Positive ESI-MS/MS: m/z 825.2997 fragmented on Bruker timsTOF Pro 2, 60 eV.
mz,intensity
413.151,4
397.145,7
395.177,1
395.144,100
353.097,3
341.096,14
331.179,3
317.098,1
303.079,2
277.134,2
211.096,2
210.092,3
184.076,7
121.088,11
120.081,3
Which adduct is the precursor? [2M+H]+
Theoretical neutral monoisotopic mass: 412.1457
Empirical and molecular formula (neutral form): C22H24N2O4S
Can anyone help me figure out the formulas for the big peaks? 341.096 C18H17N2O3S+; 121.088 C8H11N+; 120.081 C8H10N+
Suggested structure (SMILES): CN(C(=O)c1cccc(S(=O)(=O)N2CC3CC4CC3C2C4O)c1)c1ccccc1
